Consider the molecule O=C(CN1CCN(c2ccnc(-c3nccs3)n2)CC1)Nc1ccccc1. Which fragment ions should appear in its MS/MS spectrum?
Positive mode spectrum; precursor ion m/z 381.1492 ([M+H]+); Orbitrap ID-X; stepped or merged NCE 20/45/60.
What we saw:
<pre>
56.049	7
72.044	4
82.065	8
137.017	15
162.012	23
164.028	7
178.043	10
179.039	14
205.054	100
231.070	53
260.096	11
381.148	61
</pre>
